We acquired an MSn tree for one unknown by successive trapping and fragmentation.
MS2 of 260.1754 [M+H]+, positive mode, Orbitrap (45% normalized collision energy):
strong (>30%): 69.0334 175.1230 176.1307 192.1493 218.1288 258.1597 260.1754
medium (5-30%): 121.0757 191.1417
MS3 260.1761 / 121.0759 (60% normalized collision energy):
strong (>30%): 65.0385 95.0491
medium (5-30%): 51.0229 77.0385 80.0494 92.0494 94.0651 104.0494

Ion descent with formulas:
C15H22N3O+, minus C8H13NO gives C7H9N2+
Formula	C15H21N3O
Smiles	c1c(CNC(=O)C2CC2)cc(N2CCCC2)nc1C
